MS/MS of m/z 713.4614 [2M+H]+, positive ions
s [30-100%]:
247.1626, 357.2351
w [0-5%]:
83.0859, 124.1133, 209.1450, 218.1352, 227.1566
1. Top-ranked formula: C19H30F2N2O2
2. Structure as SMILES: C(C)(C(=O)N1CCC(C2(NC(=O)CC(C)(F)F)CC2)CC1)C1CCC1
3. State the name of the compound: N-{1-[1-(2-cyclobutylpropanoyl)piperidin-4-yl]cyclopropyl}-3,3-difluorobutanamide
4. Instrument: Bruker timsTOF Pro 2
5. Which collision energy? 20/40/60 eV combined
6. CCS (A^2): 259.0
